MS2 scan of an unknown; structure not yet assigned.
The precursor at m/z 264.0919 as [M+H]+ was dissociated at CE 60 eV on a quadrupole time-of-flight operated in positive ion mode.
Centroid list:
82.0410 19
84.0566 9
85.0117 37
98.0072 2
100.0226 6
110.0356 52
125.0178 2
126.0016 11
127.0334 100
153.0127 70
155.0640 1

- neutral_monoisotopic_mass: 263.0841
- formula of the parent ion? C11H14N5OS+
- Peak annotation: 153.0127 C6H5N2OS+, 127.0334 C5H7N2S+, 110.0356 C4H4N3O+, 84.0566 C3H6N3+, 82.0410 C3H4N3+
- What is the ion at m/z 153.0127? C6H5N2OS+
- Interpret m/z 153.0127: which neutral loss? C5H9N3
- Empirical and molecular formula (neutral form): C11H13N5OS
- Count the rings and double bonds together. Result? 8
- Predicted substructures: urea, pyrazole, thiazole
- Assigned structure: O=C(Nc1cc[nH]n1)Nc1nc(C2CCC2)cs1
- Assigned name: 1-(4-cyclobutyl-1,3-thiazol-2-yl)-3-(1H-pyrazol-3-yl)urea
